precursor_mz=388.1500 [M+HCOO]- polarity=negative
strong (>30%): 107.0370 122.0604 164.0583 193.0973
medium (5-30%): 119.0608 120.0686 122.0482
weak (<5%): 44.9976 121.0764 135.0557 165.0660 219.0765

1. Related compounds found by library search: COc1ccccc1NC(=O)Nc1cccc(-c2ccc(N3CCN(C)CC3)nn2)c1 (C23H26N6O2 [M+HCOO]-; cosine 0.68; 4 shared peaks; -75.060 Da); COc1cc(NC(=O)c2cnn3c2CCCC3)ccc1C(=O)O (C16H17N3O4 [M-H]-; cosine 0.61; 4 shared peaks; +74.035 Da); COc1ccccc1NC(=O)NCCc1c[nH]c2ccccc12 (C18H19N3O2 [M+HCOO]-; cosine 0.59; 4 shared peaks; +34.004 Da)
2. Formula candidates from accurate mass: C12H26ClN3O6 (+2.3 ppm), C11H26N3O7P (+2.8 ppm), C16H23F2N3OS (-3.5 ppm), C18H21N3O4 (-4.1 ppm); 26 CHNOPSFCl formulas within 5 ppm
3. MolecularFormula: C18H21N3O4
4. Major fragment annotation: 193.0973 C10H13N2O2-; 164.0583 C8H8N2O2-; 122.0604 C7H8NO-
5. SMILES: O=C(Nc1cccc(OC)c1)Nc1cc(C(=O)OCC)c(C)nc1C
6. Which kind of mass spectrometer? Orbitrap ID-X
7. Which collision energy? 60% (normalized)
